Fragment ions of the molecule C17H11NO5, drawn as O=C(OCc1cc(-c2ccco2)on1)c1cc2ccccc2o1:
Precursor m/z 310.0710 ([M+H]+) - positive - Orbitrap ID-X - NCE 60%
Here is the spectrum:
65.038;6
89.038;35
95.012;14
145.028;100
